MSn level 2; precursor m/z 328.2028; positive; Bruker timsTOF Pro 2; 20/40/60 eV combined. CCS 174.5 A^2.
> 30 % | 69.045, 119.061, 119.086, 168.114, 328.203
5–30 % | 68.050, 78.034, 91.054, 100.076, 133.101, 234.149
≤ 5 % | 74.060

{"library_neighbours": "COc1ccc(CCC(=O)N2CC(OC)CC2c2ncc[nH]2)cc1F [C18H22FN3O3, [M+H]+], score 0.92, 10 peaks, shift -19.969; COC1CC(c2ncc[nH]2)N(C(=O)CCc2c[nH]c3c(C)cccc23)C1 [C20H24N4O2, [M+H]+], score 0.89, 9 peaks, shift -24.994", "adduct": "[M+H]+", "candidate_formulas": "C19H25N3O2 (+2.6 ppm), C9H23F2N9O2 (+3.8 ppm), C11H30ClN7S (-5.1 ppm), C14H26ClN7 (+5.2 ppm), C13H30ClN3O4 (+9.3 ppm); 28 CHNOPSFCl formulas within 10 ppm", "formula": "C19H25N3O2", "precursor_ion": "C19H26N3O2+", "fragments": "168.114 C8H14N3O+; 119.086 C9H11+; 119.061 C7H7N2+; 100.076 C5H10NO+; 69.045 C3H5N2+", "rdbe": "9", "name": "3-(2,4-dimethylphenyl)-1-[(4R)-2-(1H-imidazol-2-yl)-4-methoxypyrrolidin-1-yl]propan-1-one", "smiles": "COC1CC(c2ncc[nH]2)N(C(=O)CCc2ccc(C)cc2C)C1"}
